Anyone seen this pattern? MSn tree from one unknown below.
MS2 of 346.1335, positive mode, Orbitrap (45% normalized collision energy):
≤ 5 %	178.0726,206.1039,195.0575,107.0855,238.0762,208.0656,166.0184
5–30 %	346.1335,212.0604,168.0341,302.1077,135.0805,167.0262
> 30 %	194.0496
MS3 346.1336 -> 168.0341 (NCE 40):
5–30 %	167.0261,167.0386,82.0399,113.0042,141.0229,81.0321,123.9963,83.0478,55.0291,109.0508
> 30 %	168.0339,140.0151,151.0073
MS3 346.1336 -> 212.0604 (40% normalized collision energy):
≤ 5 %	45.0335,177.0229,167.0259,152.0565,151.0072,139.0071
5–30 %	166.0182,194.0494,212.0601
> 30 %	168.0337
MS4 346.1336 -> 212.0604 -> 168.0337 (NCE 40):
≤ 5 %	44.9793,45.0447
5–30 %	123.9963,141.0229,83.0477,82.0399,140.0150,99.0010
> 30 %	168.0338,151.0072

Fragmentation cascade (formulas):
C16H20N5O2S+ -(C11H14O2)-> C5H6N5S+
C16H20N5O2S+ -(C9H10O)-> C7H10N5OS+ -(C2H4O)-> C5H6N5S+
Adduct	[M+H]+
Formula	C16H19N5O2S
Smiles	Cc1ccc(OCCn2c(SCCO)nc3c(N)ncnc32)cc1
Name	2-({6-amino-9-[2-(4-methylphenoxy)ethyl]-9H-purin-8-yl}sulfanyl)ethanol
